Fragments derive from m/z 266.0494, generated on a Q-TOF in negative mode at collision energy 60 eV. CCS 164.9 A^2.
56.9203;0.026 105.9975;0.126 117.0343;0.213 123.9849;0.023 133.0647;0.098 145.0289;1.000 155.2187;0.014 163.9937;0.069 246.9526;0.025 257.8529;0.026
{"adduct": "[M-H]-", "formula": "C12H13NO4S", "smiles": "CC(C)NS(=O)(=O)c1ccc2oc(=O)ccc2c1"}
